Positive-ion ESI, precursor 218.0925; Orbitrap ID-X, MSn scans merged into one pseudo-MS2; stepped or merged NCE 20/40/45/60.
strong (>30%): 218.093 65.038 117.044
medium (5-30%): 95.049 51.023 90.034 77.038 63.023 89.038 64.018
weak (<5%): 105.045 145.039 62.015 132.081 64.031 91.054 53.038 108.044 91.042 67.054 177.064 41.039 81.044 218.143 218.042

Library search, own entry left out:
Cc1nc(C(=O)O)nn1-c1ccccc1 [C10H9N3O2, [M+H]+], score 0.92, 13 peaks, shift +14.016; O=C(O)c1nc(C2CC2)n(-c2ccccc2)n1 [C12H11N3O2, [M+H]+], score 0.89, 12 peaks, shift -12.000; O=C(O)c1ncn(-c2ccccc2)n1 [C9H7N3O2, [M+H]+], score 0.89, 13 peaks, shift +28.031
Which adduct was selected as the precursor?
[M+H]+
Formulas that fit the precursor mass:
C11H11N3O2 (+0.4 ppm), C8H15ClF3N (+3.3 ppm), C6H14F3N3S (-3.8 ppm), C6H12ClN7 (+4.4 ppm), C8H12FN3O3 (-4.8 ppm)
Chemical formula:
C11H11N3O2
Structural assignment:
CCc1nc(C(=O)O)nn1-c1ccccc1
